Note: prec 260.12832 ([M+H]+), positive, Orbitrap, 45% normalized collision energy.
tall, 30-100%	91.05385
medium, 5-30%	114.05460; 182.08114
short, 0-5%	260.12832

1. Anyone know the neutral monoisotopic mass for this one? 259.1208
2. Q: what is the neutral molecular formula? C15H17NO3
3. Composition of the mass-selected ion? C15H18NO3+
4. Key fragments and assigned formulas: 182.08114 C9H12NO3+, 114.05460 C5H8NO2+, 91.05385 C7H7+
5. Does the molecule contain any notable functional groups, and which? lactam; benzene ring
6. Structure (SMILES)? O=C1N(Cc2ccccc2)CC2(OCCO2)C12CC2
